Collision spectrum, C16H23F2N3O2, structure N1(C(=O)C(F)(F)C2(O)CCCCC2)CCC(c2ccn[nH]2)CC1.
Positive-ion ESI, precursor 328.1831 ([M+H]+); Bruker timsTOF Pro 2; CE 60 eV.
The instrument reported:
(81.046; 11.2)
(91.055; 100.0)
(95.030; 13.1) <C3H5F2O+>
(109.045; 64.6) <C7H6F+>
(111.061; 9.0)
(119.050; 8.1)
(121.045; 20.0) <C5H7F2O+>
(139.056; 24.5)
